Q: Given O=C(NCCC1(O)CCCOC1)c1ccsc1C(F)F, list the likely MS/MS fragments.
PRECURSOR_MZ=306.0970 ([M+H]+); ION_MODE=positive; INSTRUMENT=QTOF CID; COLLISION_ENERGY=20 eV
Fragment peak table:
over 30% | 111.081,268.081
5 to 30% | 160.987,248.075,288.087
up to 5% | 158.007,190.014,286.092
